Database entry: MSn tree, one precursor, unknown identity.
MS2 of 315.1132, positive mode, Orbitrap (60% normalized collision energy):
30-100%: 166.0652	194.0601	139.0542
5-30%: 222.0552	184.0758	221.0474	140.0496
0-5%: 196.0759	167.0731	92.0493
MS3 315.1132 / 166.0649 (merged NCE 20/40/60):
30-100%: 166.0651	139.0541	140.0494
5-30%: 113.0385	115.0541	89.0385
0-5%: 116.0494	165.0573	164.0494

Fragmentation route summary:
C20H15N2O2+, minus C8H7NO2 gives C12H8N+
PRECURSOR_TYPE:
[M+H]+
Determine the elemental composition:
C20H14N2O2
Predicted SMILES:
O=C(Nc1ccccc1)c1ccc2noc(-c3ccccc3)c2c1
